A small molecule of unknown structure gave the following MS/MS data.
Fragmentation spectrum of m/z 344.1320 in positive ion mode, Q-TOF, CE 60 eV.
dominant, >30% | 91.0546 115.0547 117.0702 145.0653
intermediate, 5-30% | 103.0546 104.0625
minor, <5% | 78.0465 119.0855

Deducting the [M+H]+ adduct from the precursor gives 344.1320 - 1.0073 = 343.1247 Da.
Elemental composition C19H21NO3S (+1.5 ppm, RDBE 10), picked from 65 formulas within 10 ppm.
Product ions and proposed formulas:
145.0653 C10H9O+, loss of C9H13NO2S
117.0702 C9H9+, loss of C10H13NO3S
115.0547 C9H7+, loss of C10H15NO3S
104.0625 C8H8+, loss of C11H14NO3S
103.0546 C8H7+, loss of C11H15NO3S
91.0546 C7H7+, loss of C12H15NO3S; benzyl/tropylium
78.0465 C6H6+, loss of C13H16NO3S
Substructure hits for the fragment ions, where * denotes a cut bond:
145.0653 *C(=O)c1ccc2c(c1)CCC2
117.0702 *c1ccc2c(c1)CCC2
115.0547 *c1ccc2c(c1)CCC2
104.0625 *CC(*)c1ccccc1
Answer: C19H21NO3S, C1Cc2ccc(C(=O)NC(CS(C)(=O)=O)c3ccccc3)cc2C1
